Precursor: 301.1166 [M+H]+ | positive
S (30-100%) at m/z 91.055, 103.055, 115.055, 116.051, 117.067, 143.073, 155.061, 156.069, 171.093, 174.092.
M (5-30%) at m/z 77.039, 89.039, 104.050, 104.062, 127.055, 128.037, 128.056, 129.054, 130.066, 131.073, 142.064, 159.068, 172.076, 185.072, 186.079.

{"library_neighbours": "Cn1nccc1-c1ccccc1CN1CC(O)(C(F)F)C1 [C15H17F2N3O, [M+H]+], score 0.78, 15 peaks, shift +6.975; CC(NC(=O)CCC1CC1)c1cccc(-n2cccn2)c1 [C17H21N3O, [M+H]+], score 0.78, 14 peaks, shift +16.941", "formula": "C14H15F3N2O2", "precursor_ion": "C14H16F3N2O2+", "fragments": "156.069 C10H8N2+; 128.037 C8H4N2+; 91.055 C7H7+; 77.039 C3H6FO+", "smiles": "CC(C)c1ccc2nc(COCC(F)(F)F)[nH]c(=O)c2c1", "instrument": "Bruker timsTOF Pro 2", "collision_energy": "60 eV", "ccs": "165.5"}
